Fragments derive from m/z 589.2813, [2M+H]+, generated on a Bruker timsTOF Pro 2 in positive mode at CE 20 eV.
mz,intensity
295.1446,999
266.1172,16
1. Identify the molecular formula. C18H18N2O2
2. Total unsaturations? 11
3. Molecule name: N-{[1,1'-biphenyl]-2-yl}-6-oxopiperidine-3-carboxamide
4. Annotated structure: O=C1CCC(C(=O)Nc2ccccc2-c2ccccc2)CN1
